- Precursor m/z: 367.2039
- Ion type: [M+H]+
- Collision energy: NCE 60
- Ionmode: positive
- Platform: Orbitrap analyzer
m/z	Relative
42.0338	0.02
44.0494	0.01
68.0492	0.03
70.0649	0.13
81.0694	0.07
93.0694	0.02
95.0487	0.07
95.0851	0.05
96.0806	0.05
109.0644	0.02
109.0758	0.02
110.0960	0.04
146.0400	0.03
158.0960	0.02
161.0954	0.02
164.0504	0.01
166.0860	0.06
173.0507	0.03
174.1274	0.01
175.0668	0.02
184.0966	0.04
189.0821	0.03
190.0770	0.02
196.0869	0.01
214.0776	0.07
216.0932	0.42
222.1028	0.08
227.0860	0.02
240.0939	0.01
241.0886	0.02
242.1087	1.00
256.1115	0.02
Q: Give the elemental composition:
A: C20H23FN6
Q: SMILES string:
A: Cc1cnn(CCN2CCN(c3ncnc(-c4ccccc4)c3F)CC2)c1
